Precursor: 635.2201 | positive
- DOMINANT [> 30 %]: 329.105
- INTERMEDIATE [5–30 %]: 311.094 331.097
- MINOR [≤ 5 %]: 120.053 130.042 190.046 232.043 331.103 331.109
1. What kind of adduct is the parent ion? [2M+Na]+
2. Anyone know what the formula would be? C14H18N4O2S
3. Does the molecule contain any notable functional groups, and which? amide, thiophene, pyrazole
4. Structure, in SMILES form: CC(C)C(NC(=O)c1cccs1)C(=O)Nc1ccn(C)n1
5. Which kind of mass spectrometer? Bruker timsTOF Pro 2
6. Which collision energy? 60 eV
7. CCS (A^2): 240.4
